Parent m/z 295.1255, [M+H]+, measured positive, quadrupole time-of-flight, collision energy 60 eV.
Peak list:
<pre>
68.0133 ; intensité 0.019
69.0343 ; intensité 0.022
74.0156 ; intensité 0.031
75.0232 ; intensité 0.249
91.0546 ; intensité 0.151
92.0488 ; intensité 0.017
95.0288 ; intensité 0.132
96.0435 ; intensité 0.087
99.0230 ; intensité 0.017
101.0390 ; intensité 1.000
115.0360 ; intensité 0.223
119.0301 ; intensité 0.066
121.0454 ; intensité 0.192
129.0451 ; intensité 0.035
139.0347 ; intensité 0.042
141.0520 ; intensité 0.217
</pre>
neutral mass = 294.1180
fragments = 141.0520 C8H7F2+; 121.0454 C8H6F+; 115.0360 C6H5F2+; 101.0390 C8H5+; 75.0232 C6H3+
formula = C15H16F2N2O2
rdbe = 8
smiles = CCc1noc(C)c1C(=O)NC(C)c1ccc(F)c(F)c1
